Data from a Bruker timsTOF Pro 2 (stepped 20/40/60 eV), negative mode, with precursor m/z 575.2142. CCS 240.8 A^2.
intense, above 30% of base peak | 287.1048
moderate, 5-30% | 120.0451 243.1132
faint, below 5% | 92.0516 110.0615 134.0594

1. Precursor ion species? [2M-H]-
2. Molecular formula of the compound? C15H16N2O4
3. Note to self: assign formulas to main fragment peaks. 287.1048 C15H15N2O4-, 243.1132 C14H15N2O2-, 120.0451 C7H6NO-, 110.0615 C6H8NO-
4. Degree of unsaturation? 9
5. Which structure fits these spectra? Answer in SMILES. Cc1noc(C)c1CCNC(=O)c1cccc(C(=O)O)c1
